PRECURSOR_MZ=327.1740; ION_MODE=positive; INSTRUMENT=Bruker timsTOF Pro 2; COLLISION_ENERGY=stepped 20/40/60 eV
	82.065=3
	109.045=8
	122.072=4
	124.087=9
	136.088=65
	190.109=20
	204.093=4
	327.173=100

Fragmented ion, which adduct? [M+H]+. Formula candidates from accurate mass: C13H27FN2O4S (-2.6 ppm), C17H19FN6 (+3.7 ppm), C16H26F4S (-7.4 ppm); 37 CHNOPSFCl formulas within 10 ppm. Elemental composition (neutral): C17H19FN6. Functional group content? benzene ring; pyrazole; aryl fluoride. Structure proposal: n1nc2n(c1Cn1cc(NCc3cccc(F)c3)cn1)CCCC2.
